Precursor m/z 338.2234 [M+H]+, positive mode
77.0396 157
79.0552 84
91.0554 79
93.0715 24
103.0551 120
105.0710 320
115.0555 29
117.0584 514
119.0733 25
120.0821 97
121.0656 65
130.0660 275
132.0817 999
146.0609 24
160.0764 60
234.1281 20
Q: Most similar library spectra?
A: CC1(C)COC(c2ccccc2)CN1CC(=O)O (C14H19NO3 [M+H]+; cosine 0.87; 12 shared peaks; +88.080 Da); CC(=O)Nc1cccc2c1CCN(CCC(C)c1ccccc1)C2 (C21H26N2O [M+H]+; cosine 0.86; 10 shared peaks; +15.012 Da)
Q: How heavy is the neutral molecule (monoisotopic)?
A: 337.2154
Q: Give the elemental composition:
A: C21H27N3O
Q: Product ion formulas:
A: 132.0817 C9H10N+, 130.0660 C9H8N+, 117.0584 C8H7N+, 105.0710 C8H9+, 77.0396 C6H5+
Q: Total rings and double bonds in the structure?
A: 10
Q: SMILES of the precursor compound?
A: CCN(C)Cc1cccc(CNC(=O)C2CCCc3cccnc32)c1
Q: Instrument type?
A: Bruker timsTOF Pro 2
Q: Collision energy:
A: 60 eV
Q: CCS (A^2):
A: 177.3
